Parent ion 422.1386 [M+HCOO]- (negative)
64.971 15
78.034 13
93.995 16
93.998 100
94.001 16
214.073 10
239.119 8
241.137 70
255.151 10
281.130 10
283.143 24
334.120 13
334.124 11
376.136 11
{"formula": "C18H23N3O4S", "smiles": "CNS(=O)(=O)c1cc(C(=O)N2CCCCCC2c2ccncc2)c(C)o1", "instrument": "Bruker timsTOF Pro 2", "collision_energy": "40 eV", "ccs": "190.6"}
